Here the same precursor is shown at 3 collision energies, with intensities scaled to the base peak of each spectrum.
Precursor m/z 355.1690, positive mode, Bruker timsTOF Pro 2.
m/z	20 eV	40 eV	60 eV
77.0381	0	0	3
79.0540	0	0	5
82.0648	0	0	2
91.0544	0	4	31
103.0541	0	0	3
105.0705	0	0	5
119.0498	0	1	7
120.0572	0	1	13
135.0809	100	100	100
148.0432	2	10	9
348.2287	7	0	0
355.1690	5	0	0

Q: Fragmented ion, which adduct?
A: [M+H]+
Q: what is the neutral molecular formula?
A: C17H26N2O4S
Q: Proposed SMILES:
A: COc1ccc(CN(C)C(=O)CC2CS(=O)(=O)CCN2C)cc1C
